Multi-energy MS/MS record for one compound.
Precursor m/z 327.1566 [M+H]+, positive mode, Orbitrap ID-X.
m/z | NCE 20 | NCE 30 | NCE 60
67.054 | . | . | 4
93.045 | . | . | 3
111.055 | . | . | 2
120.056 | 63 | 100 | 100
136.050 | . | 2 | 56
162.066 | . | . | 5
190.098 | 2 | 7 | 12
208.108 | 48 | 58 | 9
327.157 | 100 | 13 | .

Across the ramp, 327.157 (C16H19N6O2+) is the base peak at the low end and 120.056 (C6H6N3+) at the high end.
{"fragments": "208.108 C10H14N3O2+, 190.098 C10H12N3O+, 136.050 C6H6N3O+, 120.056 C6H6N3+", "formula": "C16H18N6O2", "smiles": "Cn1nc(C2CCCOC2)cc1NC(=O)c1nccn2ccnc12"}
